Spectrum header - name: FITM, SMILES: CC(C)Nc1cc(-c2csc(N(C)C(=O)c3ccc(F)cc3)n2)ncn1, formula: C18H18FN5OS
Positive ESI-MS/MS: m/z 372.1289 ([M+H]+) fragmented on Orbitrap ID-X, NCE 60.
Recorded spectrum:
136.056:15 123.024:100 113.040:8
